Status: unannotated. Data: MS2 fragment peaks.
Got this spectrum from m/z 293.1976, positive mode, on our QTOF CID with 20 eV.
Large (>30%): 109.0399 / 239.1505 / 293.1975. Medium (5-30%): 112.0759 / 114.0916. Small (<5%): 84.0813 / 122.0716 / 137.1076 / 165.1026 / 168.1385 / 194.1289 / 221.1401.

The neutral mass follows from [M+H]+ as 293.1976 - 1.0073 = 292.1903 Da.
Q: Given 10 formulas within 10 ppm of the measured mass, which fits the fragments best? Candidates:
C8H24N10S -1.0 ppm, 41%
C15H24N4O2 +1.4 ppm, 100%
C15H32OS2 +3.0 ppm, 40%
C10H25ClN8 +4.3 ppm, 77%
C15H24N4O2 was retained as the molecular formula: +1.4 ppm, RDBE 6, best fragment agreement.
Observed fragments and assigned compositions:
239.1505 C11H19N4O2+, loss of C4H6
194.1289 C10H16N3O+, loss of C5H9NO
168.1385 C10H18NO+, loss of C5H7N3O
114.0916 C6H12NO+, loss of C9H13N3O
112.0759 C6H10NO+, loss of C9H15N3O
109.0399 C5H5N2O+, loss of C10H20N2O
Bond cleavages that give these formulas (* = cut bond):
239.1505 *N(CC1CN(C)CCO1)C(=O)c1cnn(C)c1
194.1289 *CN(CC1CC1)C(=O)c1cnn(C)c1
114.0916 *CC1CN(C)CCO1
112.0759 *CC1CN(C)CCO1
Compound: CN1CCOC(CN(CC2CC2)C(=O)c2cnn(C)c2)C1; Formula: C15H24N4O2
